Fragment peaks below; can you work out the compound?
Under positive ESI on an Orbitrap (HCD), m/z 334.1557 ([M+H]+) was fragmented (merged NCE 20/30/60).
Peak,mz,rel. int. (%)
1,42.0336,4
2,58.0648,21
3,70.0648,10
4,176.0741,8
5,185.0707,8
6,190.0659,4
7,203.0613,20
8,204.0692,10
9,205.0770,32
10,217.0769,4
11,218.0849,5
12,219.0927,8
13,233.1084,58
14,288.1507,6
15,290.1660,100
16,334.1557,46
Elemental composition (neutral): C17H20FN3O3. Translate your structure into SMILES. CCn1cc(C(=O)O)c(=O)c2cc(F)c(N3CCN(C)CC3)cc21. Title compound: Pefloxacin.
